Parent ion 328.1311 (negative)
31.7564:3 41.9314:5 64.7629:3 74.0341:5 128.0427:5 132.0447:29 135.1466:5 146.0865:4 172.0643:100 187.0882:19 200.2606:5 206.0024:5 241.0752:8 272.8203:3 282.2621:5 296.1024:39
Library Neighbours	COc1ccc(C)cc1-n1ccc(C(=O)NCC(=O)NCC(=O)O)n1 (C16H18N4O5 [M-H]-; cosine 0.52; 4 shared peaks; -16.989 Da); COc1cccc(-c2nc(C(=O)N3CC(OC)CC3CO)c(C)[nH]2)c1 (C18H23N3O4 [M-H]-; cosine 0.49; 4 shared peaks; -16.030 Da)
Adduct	[M-H]-
Formula	C17H19N3O4
Smiles	COc1ccc(C)cc1-n1ccc(C(=O)N2CCCC2C(=O)O)n1
Instrument	Bruker timsTOF Pro 2
Collision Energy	40 eV
Ccs	189.8
